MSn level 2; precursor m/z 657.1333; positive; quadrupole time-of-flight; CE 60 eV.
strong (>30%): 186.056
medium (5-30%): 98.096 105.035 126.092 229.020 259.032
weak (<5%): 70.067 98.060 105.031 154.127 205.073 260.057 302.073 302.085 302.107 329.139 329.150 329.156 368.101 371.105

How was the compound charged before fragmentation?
[2M+Na]+
Identify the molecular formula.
C16H15NO4S
SMILES:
COc1cc(NC(=O)c2sccc2C2CC2)ccc1C(=O)O
